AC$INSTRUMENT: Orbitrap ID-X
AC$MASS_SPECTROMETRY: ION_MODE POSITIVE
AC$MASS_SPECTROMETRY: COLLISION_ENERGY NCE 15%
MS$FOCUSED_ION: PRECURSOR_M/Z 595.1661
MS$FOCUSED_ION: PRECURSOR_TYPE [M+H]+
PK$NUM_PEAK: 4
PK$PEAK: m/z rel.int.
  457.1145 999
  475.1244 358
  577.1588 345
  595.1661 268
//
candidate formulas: C27H30O15 (+0.6 ppm), C36H29F2O2PS (-1.0 ppm), C29H36Cl2F4S2 (+2.8 ppm), C22H35F4N2O6PS2 (-3.7 ppm); 449 CHNOPSFCl formulas within 5 ppm
formula: C27H30O15
fragments: 577.1588 C27H29O14+; 475.1244 C23H23O11+; 457.1145 C23H21O10+
class: Flavonoid glycosides
np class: Shikimates and Phenylpropanoids > Flavonoids > Flavones
smiles: OC1C(c2c(O)c(C3OC(CO)C(O)C(O)C3O)c3oc(-c4ccc(O)cc4)cc(=O)c3c2O)OC(CO)C(O)C1O
name: Vicenin 2
reported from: Passiflora incarnata, Citrus reticulata, Citrus deliciosa, among others
